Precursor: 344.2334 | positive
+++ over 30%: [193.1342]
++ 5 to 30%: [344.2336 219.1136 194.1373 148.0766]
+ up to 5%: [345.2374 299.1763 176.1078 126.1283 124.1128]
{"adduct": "[M+H]+", "formula": "C20H29N3O2", "fragments": "219.1136 C12H15N2O2+; 193.1342 C11H17N2O+; 176.1078 C11H14NO+; 148.0766 C9H10NO+", "smiles": "CN(C)C(=O)c1cccc(CCNC(=O)NCC2CC3CCC2C3)c1", "name": "3-(2-{[({bicyclo[2.2.1]heptan-2-yl}methyl)carbamoyl]amino}ethyl)-N,N-dimethylbenzamide", "instrument": "Bruker timsTOF Pro 2", "collision_energy": "20 eV", "ccs": "184.5"}
